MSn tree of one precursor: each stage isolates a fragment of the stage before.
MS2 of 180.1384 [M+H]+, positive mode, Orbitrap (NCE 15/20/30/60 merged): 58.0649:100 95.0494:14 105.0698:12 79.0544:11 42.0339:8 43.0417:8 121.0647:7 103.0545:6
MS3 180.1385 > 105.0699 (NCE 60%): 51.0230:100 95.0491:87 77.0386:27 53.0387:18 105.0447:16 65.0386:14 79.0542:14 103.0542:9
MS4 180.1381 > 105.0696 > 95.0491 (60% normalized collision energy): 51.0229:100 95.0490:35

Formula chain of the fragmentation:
C11H18NO+ -(C3H9NO)-> C8H9+
Which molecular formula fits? C11H17NO
What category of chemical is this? Benzenoids > Phenol ethers
Identified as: Mexiletine
Top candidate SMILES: Cc1cccc(C)c1OCC(C)N
